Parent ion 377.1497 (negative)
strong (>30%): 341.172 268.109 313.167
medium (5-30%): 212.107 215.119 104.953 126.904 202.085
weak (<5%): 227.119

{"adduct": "[M+Cl]-", "formula": "C17H22N6O2", "fragments": "341.172 C17H21N6O2-", "neutral_losses": "ClH (hydrogen chloride) to 341.172", "smiles": "CN(C)C(=O)c1nnn(-c2ccc(NC(=O)CC3CCCC3)cc2)n1", "instrument": "Orbitrap ID-X, MSn scans merged into one pseudo-MS2", "collision_energy": "merged NCE 15/20/40/60"}
